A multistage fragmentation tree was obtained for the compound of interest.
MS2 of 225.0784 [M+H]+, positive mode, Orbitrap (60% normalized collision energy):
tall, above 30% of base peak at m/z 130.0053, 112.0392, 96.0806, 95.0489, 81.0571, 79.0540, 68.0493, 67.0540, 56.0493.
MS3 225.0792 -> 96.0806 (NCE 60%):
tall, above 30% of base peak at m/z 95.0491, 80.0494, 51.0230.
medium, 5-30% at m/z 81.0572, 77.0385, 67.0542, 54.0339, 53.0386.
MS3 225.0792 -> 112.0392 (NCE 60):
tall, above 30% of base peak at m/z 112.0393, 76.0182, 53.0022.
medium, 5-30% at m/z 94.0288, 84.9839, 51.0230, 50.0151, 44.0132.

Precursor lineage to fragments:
C11H14ClN2O+ -(C5H4ClNO)-> C6H10N+
{"formula": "C11H13ClN2O", "name": "Ropanicant", "smiles": "Clc1ccc(OCC2CC3CC3N2)cn1"}
